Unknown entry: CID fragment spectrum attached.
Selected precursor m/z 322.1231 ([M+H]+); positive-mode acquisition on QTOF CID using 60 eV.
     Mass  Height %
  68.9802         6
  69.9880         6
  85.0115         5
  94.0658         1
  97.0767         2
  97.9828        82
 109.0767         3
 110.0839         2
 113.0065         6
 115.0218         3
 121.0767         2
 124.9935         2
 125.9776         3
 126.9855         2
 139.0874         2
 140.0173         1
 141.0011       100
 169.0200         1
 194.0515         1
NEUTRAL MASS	321.1147
FRAGMENTS	141.0011 C6H5O2S+; 113.0065 C5H5OS+; 85.0115 C4H5S+; 69.9880 C3H2S+; 68.9802 C3HS+
FORMULA	C15H19N3O3S
RDBE	8
SMILES	COc1csc(C(=O)N2CCOCC2c2c(C)n[nH]c2C)c1
